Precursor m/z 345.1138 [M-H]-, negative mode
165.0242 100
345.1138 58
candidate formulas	C15H18N6O2S (-0.3 ppm), C13H20FN4O4P (+1.3 ppm), C14H19F5O4 (+2.1 ppm); 42 CHNOPSFCl formulas within 5 ppm
formula	C15H18N6O2S
smiles	O=C1CCC(NC(=O)Nc2cn[nH]c2-c2nccs2)C2(CCC2)N1
instrument	Orbitrap ID-X
collision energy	NCE 20%
